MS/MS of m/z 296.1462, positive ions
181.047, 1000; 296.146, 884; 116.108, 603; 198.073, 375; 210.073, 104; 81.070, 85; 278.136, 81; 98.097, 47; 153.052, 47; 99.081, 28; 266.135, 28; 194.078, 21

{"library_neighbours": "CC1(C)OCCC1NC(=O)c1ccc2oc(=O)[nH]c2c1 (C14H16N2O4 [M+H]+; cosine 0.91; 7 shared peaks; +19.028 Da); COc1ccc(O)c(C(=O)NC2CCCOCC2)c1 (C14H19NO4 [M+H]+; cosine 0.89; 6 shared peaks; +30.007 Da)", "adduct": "[M+H]+", "neutral_mass": "295.1384", "formula": "C16H19F2NO2", "fragments": "198.073 C10H10F2NO+, 181.047 C10H7F2O+, 116.108 C6H14NO+", "groups": "amide, benzene ring, aryl fluoride", "smiles": "O=C(NCCC1CCCO1)C1CC1c1ccc(F)cc1F", "instrument": "Bruker timsTOF Pro 2", "collision_energy": "20 eV", "ccs": "169.4"}
